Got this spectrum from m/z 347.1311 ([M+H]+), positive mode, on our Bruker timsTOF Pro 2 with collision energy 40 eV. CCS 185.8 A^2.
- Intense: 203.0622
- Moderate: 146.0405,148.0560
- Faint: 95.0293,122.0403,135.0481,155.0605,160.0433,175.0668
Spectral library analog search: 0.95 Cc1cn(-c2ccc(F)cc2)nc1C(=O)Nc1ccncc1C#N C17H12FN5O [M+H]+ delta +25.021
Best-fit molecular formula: C20H15FN4O
Elemental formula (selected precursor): C20H16FN4O+
Annotated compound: 1-[1-(4-fluorophenyl)-4-methyl-1H-pyrazole-3-carbonyl]-2,3-dihydro-1H-indole-6-carbonitrile
Enter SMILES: Cc1cn(-c2ccc(F)cc2)nc1C(=O)N1CCc2ccc(C#N)cc21
